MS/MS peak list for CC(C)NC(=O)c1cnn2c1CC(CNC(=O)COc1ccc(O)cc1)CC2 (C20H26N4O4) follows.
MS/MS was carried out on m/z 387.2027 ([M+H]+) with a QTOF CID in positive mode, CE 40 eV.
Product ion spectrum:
strong (>30%): 328.1298 147.0557 160.0632 200.0821 161.0713
medium (5-30%): 189.0662 218.0928 219.0997 121.0762 123.0446 302.1501 174.1028 202.0970 178.0977 190.0976 310.1195 173.0680 135.0914 132.0683 188.0818
